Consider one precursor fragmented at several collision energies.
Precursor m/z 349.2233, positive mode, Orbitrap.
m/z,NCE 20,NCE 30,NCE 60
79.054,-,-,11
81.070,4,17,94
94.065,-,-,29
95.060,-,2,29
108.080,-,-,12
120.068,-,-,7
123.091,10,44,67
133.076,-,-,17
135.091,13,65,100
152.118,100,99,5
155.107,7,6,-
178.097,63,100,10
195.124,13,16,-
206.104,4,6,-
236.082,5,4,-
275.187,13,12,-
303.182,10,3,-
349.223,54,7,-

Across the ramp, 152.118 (C8H14N3+) is the base peak at the low end and 135.091 (C8H11N2+) at the high end.
Question: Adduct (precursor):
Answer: [M+H]+
Question: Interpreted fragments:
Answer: 275.187 C15H23N4O+; 195.124 C9H15N4O+; 178.097 C9H12N3O+; 152.118 C8H14N3+; 135.091 C8H11N2+; 133.076 C8H9N2+; 123.091 C7H11N2+; 108.080 C7H10N+
Question: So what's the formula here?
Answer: C18H28N4O3
Question: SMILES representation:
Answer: CCOC(=O)C1CCC(NC(=O)N2CCC(c3cnn(C)c3)C2)CC1
